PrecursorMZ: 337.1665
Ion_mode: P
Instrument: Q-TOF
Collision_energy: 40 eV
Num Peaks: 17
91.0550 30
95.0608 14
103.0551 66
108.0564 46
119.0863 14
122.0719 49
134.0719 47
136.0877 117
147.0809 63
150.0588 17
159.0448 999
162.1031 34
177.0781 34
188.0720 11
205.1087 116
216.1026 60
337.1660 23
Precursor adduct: [M+H]+
Give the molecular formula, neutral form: C19H20N4O2
Give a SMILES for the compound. C(=O)(c1cc2cccc(C)c2o1)N1CCCN(c2cccnn2)CC1
